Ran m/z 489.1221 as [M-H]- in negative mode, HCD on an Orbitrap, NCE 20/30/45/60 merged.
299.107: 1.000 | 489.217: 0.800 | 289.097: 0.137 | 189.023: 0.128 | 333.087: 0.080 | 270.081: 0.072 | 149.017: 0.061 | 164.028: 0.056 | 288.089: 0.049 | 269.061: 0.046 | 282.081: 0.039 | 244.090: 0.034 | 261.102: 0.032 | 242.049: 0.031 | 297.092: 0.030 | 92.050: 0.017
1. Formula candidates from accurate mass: C27H23ClN2O5 (-0.4 ppm), C17H20F6N4O6 (+1.4 ppm), C21H24ClN6O4P (+1.8 ppm); 223 CHNOPSFCl formulas within 5 ppm
2. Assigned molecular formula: C27H23ClN2O5
3. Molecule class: Benzenoids > Benzene and substituted derivatives > Biphenyls and derivatives
4. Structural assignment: Cc1noc(-c2ccc(-c3ccc(CC(=O)O)cc3)cc2)c1NC(=O)OC(C)c1ccccc1Cl
